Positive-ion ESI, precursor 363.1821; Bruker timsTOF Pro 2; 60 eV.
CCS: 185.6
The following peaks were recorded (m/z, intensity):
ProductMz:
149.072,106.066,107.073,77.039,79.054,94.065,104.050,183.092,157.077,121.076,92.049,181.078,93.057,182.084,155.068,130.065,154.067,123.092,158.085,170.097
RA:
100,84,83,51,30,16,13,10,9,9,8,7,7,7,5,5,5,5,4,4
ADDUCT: [M+H]+
PRECURSOR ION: C21H23N4O2+
FRAGMENTS: 149.072 C8H9N2O+, 107.073 C7H9N+, 106.066 C7H8N+
DIAGNOSTIC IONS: 77.039 = phenyl
FORMULA: C21H22N4O2
SMILES: Cc1cncc(CNC(=O)C2CCOC2c2cnn(-c3ccccc3)c2)c1
